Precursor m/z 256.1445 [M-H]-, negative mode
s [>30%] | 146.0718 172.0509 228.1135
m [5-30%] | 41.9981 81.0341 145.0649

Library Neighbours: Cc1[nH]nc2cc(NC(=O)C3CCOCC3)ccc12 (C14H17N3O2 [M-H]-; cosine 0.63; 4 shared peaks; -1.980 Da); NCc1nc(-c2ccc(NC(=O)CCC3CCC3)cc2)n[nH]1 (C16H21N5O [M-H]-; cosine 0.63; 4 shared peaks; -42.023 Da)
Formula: C15H19N3O
Fragments: 228.1135 C13H14N3O-, 172.0509 C9H6N3O-, 146.0718 C8H8N3-, 81.0341 C5H5O-, 41.9981 CNO-
Smiles: Cc1cccn2c(NC(=O)C(C)C3CCC3)cnc12
Instrument: Orbitrap ID-X
Collision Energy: NCE 60%
